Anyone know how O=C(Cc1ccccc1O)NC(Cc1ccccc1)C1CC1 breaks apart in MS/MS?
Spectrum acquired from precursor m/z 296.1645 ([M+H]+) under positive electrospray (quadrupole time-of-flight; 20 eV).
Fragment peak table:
W (≤ 5 %): 117.070 [C9H9+]
M (5–30 %): 135.045 [C8H7O2+]	120.081 [C8H10N+]	107.050 [C7H7O+]	91.055 [C7H7+]
S (> 30 %): 296.165 [C19H22NO2+]	162.128 [C11H16N+]	152.071 [C8H10NO2+]	145.102 [C11H13+]
CCS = 168.4
